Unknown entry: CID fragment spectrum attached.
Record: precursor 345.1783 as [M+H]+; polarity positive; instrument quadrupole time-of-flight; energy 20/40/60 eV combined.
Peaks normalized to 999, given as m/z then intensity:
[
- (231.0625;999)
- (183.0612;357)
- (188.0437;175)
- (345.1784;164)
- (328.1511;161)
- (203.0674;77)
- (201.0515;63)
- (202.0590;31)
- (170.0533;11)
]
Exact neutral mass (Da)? 344.1700. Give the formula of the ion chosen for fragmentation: C20H23F2N2O+. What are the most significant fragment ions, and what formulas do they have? 328.1511 C20H20F2NO+; 231.0625 C14H9F2O+; 203.0674 C13H9F2+; 202.0590 C13H8F2+; 201.0515 C13H7F2+; 188.0437 C12H6F2+. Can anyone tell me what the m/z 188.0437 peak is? C12H6F2+. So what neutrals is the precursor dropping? H3N (ammonia) to 328.1511. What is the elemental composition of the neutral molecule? C20H22F2N2O. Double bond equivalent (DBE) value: 10. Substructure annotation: amide, primary amine, benzene ring, piperidine, aryl fluoride. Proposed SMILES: Cc1cc(F)ccc1-c1ccc(C(=O)N2CCC(N)CC2C)cc1F.
